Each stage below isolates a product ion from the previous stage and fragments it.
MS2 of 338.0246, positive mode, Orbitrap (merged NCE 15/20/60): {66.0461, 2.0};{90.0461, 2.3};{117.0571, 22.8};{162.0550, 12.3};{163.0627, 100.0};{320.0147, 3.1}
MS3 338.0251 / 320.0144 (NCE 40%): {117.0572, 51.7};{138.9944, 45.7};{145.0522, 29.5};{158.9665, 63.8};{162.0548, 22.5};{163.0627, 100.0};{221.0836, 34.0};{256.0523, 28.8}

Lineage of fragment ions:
C15H13ClNO4S+, minus H2O gives C15H11ClNO3S+
How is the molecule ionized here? [M+H]+. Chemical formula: C15H12ClNO4S. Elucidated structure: O=C(O)c1cccc2c1N(S(=O)(=O)c1ccccc1Cl)CC2.
